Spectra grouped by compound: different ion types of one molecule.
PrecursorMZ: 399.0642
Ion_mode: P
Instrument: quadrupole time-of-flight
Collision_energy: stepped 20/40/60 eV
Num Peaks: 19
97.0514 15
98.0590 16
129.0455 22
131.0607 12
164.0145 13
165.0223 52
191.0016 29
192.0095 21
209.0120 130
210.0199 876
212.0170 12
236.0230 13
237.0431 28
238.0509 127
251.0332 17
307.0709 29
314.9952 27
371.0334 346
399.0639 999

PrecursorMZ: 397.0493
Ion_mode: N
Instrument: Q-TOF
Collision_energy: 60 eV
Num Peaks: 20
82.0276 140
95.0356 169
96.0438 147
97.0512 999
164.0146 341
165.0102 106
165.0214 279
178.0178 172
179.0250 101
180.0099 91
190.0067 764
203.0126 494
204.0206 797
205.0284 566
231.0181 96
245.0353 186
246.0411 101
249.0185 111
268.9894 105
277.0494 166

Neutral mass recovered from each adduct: 398.0569 from 399.0642 as [M+H]+, 398.0566 from 397.0493 as [M-H]-.
FORMULA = C14H15ClN6O4S
FRAGMENTS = from the [M-H]- precursor, 97.0512 C3H5N4-
SMILES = CCOC(=O)c1c(Cl)c2ncc(S(=O)(=O)Nc3ncnn3C)cc2n1C
